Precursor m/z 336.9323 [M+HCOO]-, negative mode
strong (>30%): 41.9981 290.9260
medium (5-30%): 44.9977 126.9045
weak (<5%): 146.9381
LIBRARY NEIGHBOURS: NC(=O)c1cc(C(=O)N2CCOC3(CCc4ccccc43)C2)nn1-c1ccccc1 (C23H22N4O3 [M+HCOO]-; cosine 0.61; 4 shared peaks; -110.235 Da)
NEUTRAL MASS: 291.9345
FORMULA: C7H5IN2O3
NEUTRAL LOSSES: CH2O2 (formic acid from the adduct) to 290.9260
SMILES: NC(=O)c1ccc(I)c([N+](=O)[O-])c1
NAME: 4-Iodo-3-nitrobenzamide
INSTRUMENT: Orbitrap ID-X
COLLISION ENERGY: merged NCE 15/20/60
